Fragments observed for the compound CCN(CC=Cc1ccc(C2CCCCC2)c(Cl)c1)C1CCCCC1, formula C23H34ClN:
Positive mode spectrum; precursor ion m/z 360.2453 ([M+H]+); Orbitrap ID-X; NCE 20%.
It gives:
55.054 5 C4H7+
83.085 41 C6H11+
126.128 6 C8H16N+
151.031 100 C9H8Cl+
224.063 3
233.109 4 C15H18Cl+
360.245 55 C23H35ClN+
